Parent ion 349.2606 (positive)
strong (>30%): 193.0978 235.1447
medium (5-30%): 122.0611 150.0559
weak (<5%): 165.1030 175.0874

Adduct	[M+H]+
Formula	C19H32N4O2
Smiles	CCCN(CCN1CCN(CC)CC1)C(=O)c1cc(CC)[nH]c(=O)c1
Instrument	Bruker timsTOF Pro 2
Collision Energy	40 eV
Ccs	193.0
